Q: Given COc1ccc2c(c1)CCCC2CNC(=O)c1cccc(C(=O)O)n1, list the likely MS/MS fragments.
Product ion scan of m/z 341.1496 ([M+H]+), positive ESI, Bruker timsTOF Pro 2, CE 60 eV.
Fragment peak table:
91.0549 : 57 = C7H7+, 103.0548 : 37 = C8H7+, 117.0704 : 47 = C9H9+, 121.0653 : 69 = C8H9O+, 128.0624 : 39 = C10H8+, 129.0703 : 36 = C10H9+, 131.0497 : 71 = C9H7O+, 145.0651 : 100 = C10H9O+, 146.0728 : 89 = C10H10O+, 147.0807 : 32 = C10H11O+, 159.0805 : 34 = C11H11O+, 160.0887 : 85 = C11H12O+
